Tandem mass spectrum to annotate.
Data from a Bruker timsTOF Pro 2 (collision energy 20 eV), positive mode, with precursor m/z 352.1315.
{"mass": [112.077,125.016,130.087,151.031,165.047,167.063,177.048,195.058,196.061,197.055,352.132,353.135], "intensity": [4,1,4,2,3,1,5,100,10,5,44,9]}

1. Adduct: [M+H]+
2. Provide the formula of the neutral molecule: C18H22ClNO4
3. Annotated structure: O=C(O)C1CCN(C(=O)C2(c3cccc(Cl)c3)CCOCC2)CC1
